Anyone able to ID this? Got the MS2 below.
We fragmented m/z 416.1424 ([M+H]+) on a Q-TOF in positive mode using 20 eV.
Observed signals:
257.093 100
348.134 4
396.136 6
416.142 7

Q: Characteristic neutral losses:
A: FH (hydrogen fluoride) to 396.136
Q: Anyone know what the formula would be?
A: C21H19F2N3O4
Q: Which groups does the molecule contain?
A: amide, benzene ring
Q: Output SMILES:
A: Cc1noc(C)c1CC(=O)Nc1cccc(C(=O)Nc2cccc(OC(F)F)c2)c1
